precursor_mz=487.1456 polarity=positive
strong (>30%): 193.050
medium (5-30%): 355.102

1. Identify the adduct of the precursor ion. [M+H]+
2. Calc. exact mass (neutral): 486.1373
3. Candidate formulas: C21H26O13 (+2.0 ppm), C20H22ClF3N6O3 (-2.2 ppm), C16H27ClN4O11 (+3.8 ppm), C14H29ClF2N4O8S (+4.2 ppm), C18H18N10O7 (+4.8 ppm); 209 CHNOPSFCl formulas within 5 ppm
4. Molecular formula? C21H26O13
5. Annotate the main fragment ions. 355.102 C16H19O9+, 193.050 C10H9O4+
6. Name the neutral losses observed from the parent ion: C5H8O4 (an anhydropentose) to 355.102
7. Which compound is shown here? Fabiatrin
8. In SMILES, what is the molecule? COc1cc2ccc(=O)oc2cc1OC1OC(COC2OCC(O)C(O)C2O)C(O)C(O)C1O
9. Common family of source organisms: Asteraceae
10. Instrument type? Orbitrap ID-X
11. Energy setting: 15% (normalized)
